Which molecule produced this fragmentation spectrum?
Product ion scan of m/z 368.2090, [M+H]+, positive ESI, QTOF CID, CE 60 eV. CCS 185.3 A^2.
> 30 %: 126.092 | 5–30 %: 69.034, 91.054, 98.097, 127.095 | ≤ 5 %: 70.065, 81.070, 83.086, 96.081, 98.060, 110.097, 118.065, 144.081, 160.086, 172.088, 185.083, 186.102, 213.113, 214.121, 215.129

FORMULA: C20H25N5O2
SMILES: CCC(C(=O)N1CCn2c(Cc3ccccc3)nnc2C1)N1CCCC1=O
NAME: 1-(1-{3-benzyl-5H,6H,7H,8H-[1,2,4]triazolo[4,3-a]pyrazin-7-yl}-1-oxobutan-2-yl)pyrrolidin-2-one
